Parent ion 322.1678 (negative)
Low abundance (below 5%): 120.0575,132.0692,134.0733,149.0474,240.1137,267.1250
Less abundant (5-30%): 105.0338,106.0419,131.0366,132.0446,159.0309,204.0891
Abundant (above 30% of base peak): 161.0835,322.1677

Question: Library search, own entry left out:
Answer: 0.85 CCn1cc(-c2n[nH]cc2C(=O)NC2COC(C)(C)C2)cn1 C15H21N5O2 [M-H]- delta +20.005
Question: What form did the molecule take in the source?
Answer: [M-H]-
Question: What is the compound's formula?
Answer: C18H21N5O
Question: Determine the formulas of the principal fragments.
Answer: 204.0891 C9H10N5O-, 161.0835 C8H9N4-, 159.0309 C7H3N4O-, 131.0366 C6H3N4-, 106.0419 C5H4N3-
Question: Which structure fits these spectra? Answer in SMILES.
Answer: CCn1cc(-c2n[nH]cc2C(=O)NCCc2cccc(C)c2)cn1
Question: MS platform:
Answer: Bruker timsTOF Pro 2
Question: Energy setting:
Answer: 20/40/60 eV combined
Question: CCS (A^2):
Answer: 185.8
